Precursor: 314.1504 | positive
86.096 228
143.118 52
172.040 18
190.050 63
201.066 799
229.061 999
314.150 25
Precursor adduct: [M+H]+
Which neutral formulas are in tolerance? C9H21ClFN7O2 (+0.6 ppm), C17H19N3O3 (+1.5 ppm), C13H23F3NO2P (+4.1 ppm), C16H24ClNO3 (-4.3 ppm); 17 CHNOPSFCl formulas within 5 ppm
What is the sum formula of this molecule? C17H19N3O3
What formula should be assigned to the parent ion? C17H20N3O3+
Predicted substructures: amide, benzene ring, pyridine, pyrrolidine
Can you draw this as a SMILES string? CC1CCN(C(=O)CNC(=O)c2c[nH]c3ccccc3c2=O)C1
Instrument: Orbitrap ID-X
CE: NCE 20%
